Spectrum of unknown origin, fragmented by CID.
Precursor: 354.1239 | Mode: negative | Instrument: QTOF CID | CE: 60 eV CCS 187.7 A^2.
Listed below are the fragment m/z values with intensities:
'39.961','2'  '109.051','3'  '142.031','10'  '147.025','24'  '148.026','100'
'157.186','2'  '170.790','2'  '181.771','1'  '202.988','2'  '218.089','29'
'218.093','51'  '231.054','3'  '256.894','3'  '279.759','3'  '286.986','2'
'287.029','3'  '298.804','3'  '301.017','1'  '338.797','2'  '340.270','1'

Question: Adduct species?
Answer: [M-H]-
Question: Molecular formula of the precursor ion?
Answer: C17H16F4N3O-
Question: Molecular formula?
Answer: C17H17F4N3O
Question: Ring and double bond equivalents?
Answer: 9
Question: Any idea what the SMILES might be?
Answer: Cc1cc(F)ccc1C(=O)N1CCCC(c2ncc(C(F)(F)F)[nH]2)C1
Question: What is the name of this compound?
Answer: 1-(4-fluoro-2-methylbenzoyl)-3-[5-(trifluoromethyl)-1H-imidazol-2-yl]piperidine
